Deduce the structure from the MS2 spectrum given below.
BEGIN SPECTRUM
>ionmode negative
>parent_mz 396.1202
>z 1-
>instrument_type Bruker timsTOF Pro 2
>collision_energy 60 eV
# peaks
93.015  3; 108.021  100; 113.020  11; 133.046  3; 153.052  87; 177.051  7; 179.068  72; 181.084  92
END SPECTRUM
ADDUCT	[M-H]-
NEUTRAL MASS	397.1272
PRECURSOR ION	C18H20F2N3O3S-
FRAGMENTS	181.084 C11H11F2-; 179.068 C11H9F2-; 153.052 C9H7F2-; 133.046 C9H6F-; 113.020 C6H3F2-; 108.021 C4H2N3O-; 93.015 C6H2F-
FORMULA	C18H21F2N3O3S
RDBE	9
GROUPS	amide; benzene ring; pyrazole; aryl fluoride
SMILES	CS(=O)(=O)CCn1ccc(NC(=O)C2(c3cc(F)cc(F)c3)CCCC2)n1
NAME	1-(3,5-difluorophenyl)-N-[1-(2-methanesulfonylethyl)-1H-pyrazol-3-yl]cyclopentane-1-carboxamide
